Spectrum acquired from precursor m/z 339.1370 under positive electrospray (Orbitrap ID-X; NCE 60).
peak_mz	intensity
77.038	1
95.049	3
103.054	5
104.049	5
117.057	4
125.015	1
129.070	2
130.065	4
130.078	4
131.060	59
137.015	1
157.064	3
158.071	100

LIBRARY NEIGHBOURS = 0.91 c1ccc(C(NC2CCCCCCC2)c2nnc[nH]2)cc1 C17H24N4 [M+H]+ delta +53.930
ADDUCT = [M+H]+
FORMULA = C19H19ClN4
FRAGMENTS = 158.071 C9H8N3+; 104.049 C7H6N+; 103.054 C8H7+
SMILES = Clc1cccc(C2(CNC(c3ccccc3)c3ncn[nH]3)CC2)c1
